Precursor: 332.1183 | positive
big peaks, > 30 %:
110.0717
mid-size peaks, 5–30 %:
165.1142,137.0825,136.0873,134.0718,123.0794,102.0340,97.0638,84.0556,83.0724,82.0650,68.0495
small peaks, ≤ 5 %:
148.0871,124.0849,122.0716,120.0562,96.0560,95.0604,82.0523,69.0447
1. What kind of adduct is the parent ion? [M+H]+
2. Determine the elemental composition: C15H17N5O2S
3. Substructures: nitrile, sulfonamide, benzene ring, piperidine
4. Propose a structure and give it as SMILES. C1(c2n[nH]c(C)n2)CCCN(S(=O)(=O)c2ccccc2C#N)C1
5. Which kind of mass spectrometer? Bruker timsTOF Pro 2
6. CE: 60 eV
7. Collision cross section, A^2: 170.3
